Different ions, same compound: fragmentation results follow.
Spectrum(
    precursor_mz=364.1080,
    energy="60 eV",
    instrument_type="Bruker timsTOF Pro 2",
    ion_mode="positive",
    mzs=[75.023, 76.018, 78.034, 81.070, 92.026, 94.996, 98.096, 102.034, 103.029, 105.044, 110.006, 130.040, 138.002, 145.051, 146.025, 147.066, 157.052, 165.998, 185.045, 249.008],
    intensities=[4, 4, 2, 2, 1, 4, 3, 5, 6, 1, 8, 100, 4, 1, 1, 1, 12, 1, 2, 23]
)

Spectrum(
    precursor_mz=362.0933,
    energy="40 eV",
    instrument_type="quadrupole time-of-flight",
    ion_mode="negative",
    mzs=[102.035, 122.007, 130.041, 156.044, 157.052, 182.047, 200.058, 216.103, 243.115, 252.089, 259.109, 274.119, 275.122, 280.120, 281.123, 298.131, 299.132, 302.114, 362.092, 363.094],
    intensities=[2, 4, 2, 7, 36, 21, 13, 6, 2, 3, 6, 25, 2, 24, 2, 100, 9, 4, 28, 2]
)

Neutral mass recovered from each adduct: 363.1007 from 364.1080 as [M+H]+; 363.1006 from 362.0933 as [M-H]-.
FORMULA	C15H17N5O4S
FRAGMENTS	from the [M-H]- precursor, 298.131 C15H16N5O2-; 280.120 C15H14N5O-; 200.058 C9H6N5O-; 182.047 C9H4N5-; 157.052 C8H5N4-
SMILES	O=C(NC1CCCCC1O)c1ccc2c(c1)S(=O)(=O)Nc1ncnn1-2
